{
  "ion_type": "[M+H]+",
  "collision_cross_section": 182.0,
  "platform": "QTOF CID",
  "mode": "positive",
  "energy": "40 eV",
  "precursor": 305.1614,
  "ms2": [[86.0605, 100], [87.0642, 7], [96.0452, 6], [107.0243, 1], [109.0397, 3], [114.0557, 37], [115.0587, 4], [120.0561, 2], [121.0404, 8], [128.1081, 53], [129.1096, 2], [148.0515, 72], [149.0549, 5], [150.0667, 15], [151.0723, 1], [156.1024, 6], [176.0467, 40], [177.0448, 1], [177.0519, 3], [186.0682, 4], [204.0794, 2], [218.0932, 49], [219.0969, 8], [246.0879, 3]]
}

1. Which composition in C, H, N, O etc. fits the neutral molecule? C15H20N4O3
2. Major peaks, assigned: 218.0932 C11H12N3O2+; 176.0467 C8H6N3O2+; 150.0667 C7H8N3O+; 148.0515 C7H6N3O+; 128.1081 C7H14NO+; 121.0404 C6H5N2O+; 114.0557 C5H8NO2+; 86.0605 C4H8NO+
3. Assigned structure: Cc1noc2ncc(NC(=O)CCCC(=O)NC(C)C)cc12
